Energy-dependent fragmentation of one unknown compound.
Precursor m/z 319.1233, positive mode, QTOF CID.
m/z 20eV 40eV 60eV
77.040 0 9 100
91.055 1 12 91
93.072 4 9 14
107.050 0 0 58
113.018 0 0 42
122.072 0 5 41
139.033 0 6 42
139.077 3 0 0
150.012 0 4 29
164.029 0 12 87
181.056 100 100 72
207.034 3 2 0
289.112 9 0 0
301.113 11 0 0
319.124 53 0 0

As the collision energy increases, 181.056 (C7H9N4S+) gives way to 77.040 (C6H5+) as the dominant ion.
- Anyone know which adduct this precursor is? [M+H]+
- Key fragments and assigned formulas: 301.113 C15H17N4OS+, 181.056 C7H9N4S+, 164.029 C7H6N3S+, 150.012 C6H4N3S+, 139.033 C6H7N2S+, 113.018 C4H5N2S+, 107.050 C7H7O+, 93.072 C7H9+
- What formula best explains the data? C15H18N4O2S
- Putative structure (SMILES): Cn1cc(-c2csc(NC(=O)C3CC34CCOCC4)n2)cn1
